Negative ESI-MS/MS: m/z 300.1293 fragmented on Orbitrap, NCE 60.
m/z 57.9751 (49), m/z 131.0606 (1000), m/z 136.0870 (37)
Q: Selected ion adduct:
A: [M-H]-
Q: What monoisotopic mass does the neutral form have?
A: 301.1361
Q: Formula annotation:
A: C15H19N5S
Q: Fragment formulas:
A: 57.9751 CNS-
Q: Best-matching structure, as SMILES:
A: Cc1ccc(NC(=S)NN(C)c2nc(C)cnc2C)cc1
